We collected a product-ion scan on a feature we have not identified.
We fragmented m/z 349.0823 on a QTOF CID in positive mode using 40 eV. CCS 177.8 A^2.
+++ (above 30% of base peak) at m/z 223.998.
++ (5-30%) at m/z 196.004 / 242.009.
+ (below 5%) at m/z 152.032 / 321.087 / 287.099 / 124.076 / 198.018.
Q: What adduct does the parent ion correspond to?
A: [M+H-NH3]+
Q: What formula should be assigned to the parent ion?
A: C17H15F2N2O2S+
Q: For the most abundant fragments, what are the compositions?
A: 223.998 C10H4F2NOS+; 196.004 C9H4F2NS+
Q: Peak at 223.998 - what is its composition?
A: C10H4F2NOS+
Q: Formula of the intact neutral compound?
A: C17H17F2N3O2S
Q: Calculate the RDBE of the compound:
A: 10
Q: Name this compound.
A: N-(1-carbamoylcyclopentyl)-2-(3,4-difluorophenyl)-N-methyl-1,3-thiazole-4-carboxamide
Q: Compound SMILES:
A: CN(C(=O)c1csc(-c2ccc(F)c(F)c2)n1)C1(C(N)=O)CCCC1
